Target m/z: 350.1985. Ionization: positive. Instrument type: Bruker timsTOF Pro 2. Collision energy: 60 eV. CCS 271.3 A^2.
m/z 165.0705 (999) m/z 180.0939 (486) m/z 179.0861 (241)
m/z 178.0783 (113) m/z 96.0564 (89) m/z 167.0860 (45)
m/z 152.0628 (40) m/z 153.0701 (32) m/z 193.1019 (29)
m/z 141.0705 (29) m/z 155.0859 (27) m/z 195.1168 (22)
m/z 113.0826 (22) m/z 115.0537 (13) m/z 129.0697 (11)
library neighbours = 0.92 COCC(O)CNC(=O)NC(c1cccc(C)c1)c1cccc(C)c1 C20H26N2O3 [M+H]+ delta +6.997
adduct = [M+H]+
neutral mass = 349.1903
formula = C20H23N5O
smiles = Cc1n[nH]c(CNC(=O)NC(c2ccccc2C)c2ccccc2C)n1
